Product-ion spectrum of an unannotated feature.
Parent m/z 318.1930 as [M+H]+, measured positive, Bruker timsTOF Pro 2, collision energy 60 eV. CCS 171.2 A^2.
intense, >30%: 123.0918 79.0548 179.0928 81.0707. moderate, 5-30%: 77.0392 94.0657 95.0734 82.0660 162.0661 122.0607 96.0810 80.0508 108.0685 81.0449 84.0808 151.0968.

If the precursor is [M+H]+, then M = 318.1930 - 1.0073 = 317.1857 Da.
Taking C16H23N5O2 from the 15 candidates at 10 ppm (+1.7 ppm error, RDBE 8).
My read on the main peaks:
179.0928 C8H11N4O+, loss of C8H13NO
94.0657 C6H8N+, loss of C10H16N4O2
81.0707 C6H9+, loss of C10H15N5O2
79.0548 C6H7+, loss of C10H17N5O2
77.0392 C6H5+, loss of C10H19N5O2
Product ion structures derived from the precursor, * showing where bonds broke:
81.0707 *C1CC1C1CC1
79.0548 *C1CC1C1CC1
Match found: C16H23N5O2 / C1CC(c2n[nH]c(C(=O)NC)n2)CCN1C(=O)C1CC1C1CC1
